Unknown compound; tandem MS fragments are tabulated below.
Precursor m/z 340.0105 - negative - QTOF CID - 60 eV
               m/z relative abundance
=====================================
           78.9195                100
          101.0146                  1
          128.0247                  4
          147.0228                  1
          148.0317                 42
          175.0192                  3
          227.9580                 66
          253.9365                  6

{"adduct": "[M-H]-", "formula": "C13H13BrFN3O2", "smiles": "O=C(Nc1nc2cc(Br)c(F)cc2[nH]1)C1CCCOC1"}
